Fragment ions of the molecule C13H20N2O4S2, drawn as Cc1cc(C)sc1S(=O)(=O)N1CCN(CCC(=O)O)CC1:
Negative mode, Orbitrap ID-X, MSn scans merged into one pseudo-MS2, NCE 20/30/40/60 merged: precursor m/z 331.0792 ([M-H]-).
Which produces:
**+++ (over 30%)** 259.0577	111.0274	331.0789
**++ (5 to 30%)** 63.9623	190.0001	174.9891	77.9655	64.9700
